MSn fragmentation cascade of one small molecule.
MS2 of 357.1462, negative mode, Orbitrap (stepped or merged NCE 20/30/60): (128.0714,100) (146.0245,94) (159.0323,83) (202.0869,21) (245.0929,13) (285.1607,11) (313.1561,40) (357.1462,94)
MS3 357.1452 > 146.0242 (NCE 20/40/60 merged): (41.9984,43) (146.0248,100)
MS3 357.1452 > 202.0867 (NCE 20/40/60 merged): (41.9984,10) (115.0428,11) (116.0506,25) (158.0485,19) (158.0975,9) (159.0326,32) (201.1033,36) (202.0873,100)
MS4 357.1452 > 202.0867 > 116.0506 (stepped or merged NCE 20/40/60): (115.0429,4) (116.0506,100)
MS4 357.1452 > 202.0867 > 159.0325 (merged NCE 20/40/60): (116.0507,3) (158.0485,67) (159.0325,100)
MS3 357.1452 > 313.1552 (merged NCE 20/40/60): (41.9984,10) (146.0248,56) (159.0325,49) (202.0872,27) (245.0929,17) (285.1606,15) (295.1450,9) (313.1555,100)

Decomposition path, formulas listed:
C19H21N2O5- -(C11H17NO3)-> C8H4NO2-
C19H21N2O5- -(C7H9NO3)-> C12H12NO2- -(C4H6O2)-> C8H6N-
C19H21N2O5- -(C7H9NO3)-> C12H12NO2- -(C3H7)-> C9H5NO2-
C19H21N2O5- -(CO2)-> C18H21N2O3-
Adduct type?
[M-H]-
What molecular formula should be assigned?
C19H22N2O5
Best-matching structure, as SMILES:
CC(C)C(C(=O)N1CCC(C)(C(=O)O)C1)N1C(=O)c2ccccc2C1=O
